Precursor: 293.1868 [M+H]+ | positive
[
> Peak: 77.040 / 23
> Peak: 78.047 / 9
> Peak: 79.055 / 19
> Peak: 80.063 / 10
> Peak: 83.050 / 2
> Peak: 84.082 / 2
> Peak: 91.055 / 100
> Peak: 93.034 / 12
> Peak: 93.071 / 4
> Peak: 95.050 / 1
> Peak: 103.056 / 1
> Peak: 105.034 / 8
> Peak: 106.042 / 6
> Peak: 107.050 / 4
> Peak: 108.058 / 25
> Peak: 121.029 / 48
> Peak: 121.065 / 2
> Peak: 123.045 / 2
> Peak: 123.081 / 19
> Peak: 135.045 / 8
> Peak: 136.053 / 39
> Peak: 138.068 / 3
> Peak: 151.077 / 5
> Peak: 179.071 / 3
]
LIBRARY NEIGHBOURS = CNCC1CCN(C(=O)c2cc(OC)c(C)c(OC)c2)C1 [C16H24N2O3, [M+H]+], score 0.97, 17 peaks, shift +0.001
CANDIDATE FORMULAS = C16H24N2O3 (+2.8 ppm), C14H26F2N2S (+3.6 ppm), C9H21FN8O2 (+8.1 ppm), C13H28N2O3S (-8.7 ppm); 14 CHNOPSFCl formulas within 10 ppm
FORMULA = C16H24N2O3
DIAGNOSTIC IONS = 135.045 = methylenedioxybenzyl or methoxybenzoyl; 105.034 = benzoyl; 77.040 = phenyl
RDBE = 6
SMILES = COc1cc(C(=O)N(C)C2CCNCC2)cc(OC)c1C
INSTRUMENT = Bruker timsTOF Pro 2
COLLISION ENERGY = 60 eV
CCS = 178.2
